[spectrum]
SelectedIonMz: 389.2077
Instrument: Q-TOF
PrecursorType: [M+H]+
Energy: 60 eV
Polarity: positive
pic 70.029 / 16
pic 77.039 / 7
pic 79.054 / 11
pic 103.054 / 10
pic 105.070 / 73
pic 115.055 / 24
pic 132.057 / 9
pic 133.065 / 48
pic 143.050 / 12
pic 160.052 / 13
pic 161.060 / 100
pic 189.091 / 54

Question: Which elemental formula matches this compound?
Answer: C21H28N2O5
Question: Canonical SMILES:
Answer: CCOc1cccc2cc(C(C)NC(=O)N3CCOC4(CCOCC4)C3)oc12
